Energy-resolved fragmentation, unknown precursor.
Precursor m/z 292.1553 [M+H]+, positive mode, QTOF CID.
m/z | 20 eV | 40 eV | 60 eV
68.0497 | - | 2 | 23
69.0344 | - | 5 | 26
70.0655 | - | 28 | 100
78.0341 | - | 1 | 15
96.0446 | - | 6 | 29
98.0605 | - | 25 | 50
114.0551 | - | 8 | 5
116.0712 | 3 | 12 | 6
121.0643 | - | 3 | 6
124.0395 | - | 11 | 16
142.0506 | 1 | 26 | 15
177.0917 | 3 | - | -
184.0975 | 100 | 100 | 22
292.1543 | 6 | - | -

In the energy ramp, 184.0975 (C9H14NO3+) starts as the base peak and 70.0655 (C4H8N+) ends as it.
fragments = 184.0975 C9H14NO3+; 142.0506 C6H8NO3+; 124.0395 C6H6NO2+; 116.0712 C5H10NO2+; 98.0605 C5H8NO+; 96.0446 C5H6NO+; 78.0341 C5H4N+; 70.0655 C4H8N+
formula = C16H21NO4
smiles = Cc1ccccc1OCCCC(=O)N1CCC(C(=O)O)C1
